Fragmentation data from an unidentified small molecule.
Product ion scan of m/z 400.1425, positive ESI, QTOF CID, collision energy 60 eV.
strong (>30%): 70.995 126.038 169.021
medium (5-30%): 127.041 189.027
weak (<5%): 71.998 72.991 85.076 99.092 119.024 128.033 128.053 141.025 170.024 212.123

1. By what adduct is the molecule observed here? [M+H]+
2. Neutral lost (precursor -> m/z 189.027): C10H17N3S
3. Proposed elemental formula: C17H20F3N5OS
4. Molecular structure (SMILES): CCc1nc(CN2CCN(C(=O)Nc3ccc(C(F)(F)F)nc3)CC2)cs1
